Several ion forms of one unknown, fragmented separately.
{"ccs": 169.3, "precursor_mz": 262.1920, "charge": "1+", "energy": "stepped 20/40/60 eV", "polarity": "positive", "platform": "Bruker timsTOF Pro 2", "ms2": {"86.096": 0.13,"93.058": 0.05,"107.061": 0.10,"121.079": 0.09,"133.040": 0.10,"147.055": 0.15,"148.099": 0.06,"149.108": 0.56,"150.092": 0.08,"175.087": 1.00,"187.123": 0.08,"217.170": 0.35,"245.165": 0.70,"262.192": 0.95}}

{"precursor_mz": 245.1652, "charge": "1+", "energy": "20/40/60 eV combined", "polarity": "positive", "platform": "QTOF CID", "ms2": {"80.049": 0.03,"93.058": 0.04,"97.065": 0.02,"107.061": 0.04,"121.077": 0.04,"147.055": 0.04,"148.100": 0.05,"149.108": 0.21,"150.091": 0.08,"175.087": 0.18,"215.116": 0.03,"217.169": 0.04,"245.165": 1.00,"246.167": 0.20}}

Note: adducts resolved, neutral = 261.1847 from 262.1920 as [M+H]+; 261.1845 from 245.1652 as [M+H-NH3]+.
formula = C15H23N3O
fragments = from the [M+H]+ precursor, 245.165 C15H21N2O+; 217.170 C14H21N2+; 175.087 C10H11N2O+; 149.108 C9H13N2+; 147.055 C8H7N2O+
smiles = CCCC(C)(N)C(=O)Nc1cnc2c(c1)CCCC2
name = 2-amino-2-methyl-N-(5,6,7,8-tetrahydroquinolin-3-yl)pentanamide
